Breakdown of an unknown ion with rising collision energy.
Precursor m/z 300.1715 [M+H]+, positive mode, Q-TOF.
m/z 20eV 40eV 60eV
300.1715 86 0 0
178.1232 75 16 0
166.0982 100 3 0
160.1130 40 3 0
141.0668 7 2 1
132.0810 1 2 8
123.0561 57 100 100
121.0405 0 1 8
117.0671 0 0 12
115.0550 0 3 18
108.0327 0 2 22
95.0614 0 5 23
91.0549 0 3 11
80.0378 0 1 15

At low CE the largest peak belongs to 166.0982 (C8H12N3O+); by high CE, 123.0561 (C6H7N2O+) is largest.
Assigned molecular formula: C17H21N3O2
Structure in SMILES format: CCc1nc[nH]c1C(=O)N1CCOC(C)(c2ccccc2)C1
